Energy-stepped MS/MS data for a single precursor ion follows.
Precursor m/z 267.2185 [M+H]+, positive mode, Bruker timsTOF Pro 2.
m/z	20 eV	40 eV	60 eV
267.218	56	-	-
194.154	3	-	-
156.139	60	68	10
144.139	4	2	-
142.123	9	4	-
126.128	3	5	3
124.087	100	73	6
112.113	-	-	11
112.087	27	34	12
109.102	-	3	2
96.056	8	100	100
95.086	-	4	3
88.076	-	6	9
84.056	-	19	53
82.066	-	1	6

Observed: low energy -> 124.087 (C6H10N3+) base peak; high energy -> 96.056 (C4H6N3+) base peak.
{"fragments": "156.139 C9H18NO+; 124.087 C6H10N3+; 112.113 C7H14N+; 112.087 C5H10N3+; 96.056 C4H6N3+; 84.056 C3H6N3+", "formula": "C14H26N4O", "smiles": "CCn1nnc(C)c1CN1CC(C)(C)CCC1CO"}
